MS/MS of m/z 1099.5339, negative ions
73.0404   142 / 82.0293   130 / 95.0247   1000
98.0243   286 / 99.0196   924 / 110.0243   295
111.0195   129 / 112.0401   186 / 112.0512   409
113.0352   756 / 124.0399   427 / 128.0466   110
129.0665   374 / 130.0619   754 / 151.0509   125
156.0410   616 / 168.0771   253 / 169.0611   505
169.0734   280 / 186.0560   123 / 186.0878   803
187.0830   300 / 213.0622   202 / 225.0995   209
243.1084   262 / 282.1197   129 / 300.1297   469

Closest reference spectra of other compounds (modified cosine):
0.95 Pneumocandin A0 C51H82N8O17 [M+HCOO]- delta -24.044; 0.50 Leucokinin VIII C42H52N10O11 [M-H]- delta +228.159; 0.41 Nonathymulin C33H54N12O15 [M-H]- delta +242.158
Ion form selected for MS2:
[M+Cl]-
Enter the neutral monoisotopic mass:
1064.5641
Which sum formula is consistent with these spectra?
C50H80N8O17
Compound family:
Organic acids and derivatives > Carboxylic acids and derivatives > Amino acids, peptides, and analogues
State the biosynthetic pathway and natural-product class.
Amino acids and Peptides > Oligopeptides
Structure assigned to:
Pneumocandin B0
Can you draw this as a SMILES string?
CCC(C)CC(C)CCCCCCCCC(=O)NC1CC(O)C(O)NC(=O)C2C(O)CCN2C(=O)C(C(O)CC(N)=O)NC(=O)C(C(O)C(O)c2ccc(O)cc2)NC(=O)C2CC(O)CN2C(=O)C(C(C)O)NC1=O
Source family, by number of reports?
Helotiaceae
MS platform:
Orbitrap ID-X
CE:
NCE 60
